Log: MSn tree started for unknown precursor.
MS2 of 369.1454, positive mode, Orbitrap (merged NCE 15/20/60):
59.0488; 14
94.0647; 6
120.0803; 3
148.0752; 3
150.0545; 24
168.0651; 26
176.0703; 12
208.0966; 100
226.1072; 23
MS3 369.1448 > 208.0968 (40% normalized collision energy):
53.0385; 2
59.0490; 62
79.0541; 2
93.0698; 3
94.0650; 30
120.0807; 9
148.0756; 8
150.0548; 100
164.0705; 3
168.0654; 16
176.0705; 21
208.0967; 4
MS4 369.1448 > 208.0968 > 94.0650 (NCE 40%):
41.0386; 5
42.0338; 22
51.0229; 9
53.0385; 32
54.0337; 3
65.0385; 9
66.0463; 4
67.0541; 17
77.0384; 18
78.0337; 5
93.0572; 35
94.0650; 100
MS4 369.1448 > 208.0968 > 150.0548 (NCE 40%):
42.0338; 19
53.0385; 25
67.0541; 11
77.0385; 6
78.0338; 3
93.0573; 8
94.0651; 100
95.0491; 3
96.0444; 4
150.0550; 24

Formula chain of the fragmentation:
C20H21N2O5+ -(C9H7NO2)-> C11H14NO3+ -(C5H6O3)-> C6H8N+
C20H21N2O5+ -(C9H7NO2)-> C11H14NO3+ -(C3H6O)-> C8H8NO2+
Adduct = [M+H]+
Formula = C20H20N2O5
Smiles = COCCn1c(C)cc(C)c(C(=O)Nc2ccc3occc(=O)c3c2)c1=O
